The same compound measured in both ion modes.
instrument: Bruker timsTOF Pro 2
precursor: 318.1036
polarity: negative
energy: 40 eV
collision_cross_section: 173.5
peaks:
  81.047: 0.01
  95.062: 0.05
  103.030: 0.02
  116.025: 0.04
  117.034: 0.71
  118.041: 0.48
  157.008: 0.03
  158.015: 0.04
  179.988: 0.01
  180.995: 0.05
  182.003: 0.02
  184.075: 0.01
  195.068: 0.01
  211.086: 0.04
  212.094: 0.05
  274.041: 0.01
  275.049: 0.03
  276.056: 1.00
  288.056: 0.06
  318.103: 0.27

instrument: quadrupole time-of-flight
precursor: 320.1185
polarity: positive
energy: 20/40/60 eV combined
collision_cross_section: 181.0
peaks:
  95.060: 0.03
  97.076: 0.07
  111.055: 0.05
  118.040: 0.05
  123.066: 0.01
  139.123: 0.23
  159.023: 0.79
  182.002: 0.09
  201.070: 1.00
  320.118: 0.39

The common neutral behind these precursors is 319.1109 from 318.1036 as [M-H]-; 319.1112 from 320.1185 as [M+H]+.
Formula: C14H17N5O2S
Fragments: from the [M+H]+ precursor, 201.070 C8H13N2O2S+, 182.002 C6H4N3O2S+, 139.123 C8H15N2+, 118.040 C6H4N3+, 97.076 C5H9N2+
Smiles: Cc1nn(C(C)C)c(C)c1S(=O)(=O)Nc1ccnc(C#N)c1
